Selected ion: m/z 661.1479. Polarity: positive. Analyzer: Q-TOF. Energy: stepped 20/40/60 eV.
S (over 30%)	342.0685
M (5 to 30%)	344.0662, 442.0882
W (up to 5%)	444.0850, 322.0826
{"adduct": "[2M+Na]+", "formula": "C14H16ClF2NO3"}
